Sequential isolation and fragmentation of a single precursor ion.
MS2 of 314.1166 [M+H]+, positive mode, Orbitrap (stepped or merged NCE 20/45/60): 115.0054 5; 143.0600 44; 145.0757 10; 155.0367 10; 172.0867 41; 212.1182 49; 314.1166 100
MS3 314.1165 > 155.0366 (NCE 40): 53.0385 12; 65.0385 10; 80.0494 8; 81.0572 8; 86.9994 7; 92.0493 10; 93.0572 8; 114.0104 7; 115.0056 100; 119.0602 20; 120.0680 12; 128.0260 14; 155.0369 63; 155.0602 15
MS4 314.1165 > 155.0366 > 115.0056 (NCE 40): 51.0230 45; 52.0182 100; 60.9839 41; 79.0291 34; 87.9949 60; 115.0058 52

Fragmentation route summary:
C16H17ClN5+ -(C9H9N3)-> C7H8ClN2+ -(C3H4)-> C4H4ClN2+
{"formula": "C16H16ClN5", "smiles": "Cc1nc2ccccc2nc1N1CC(Cn2cc(Cl)cn2)C1"}
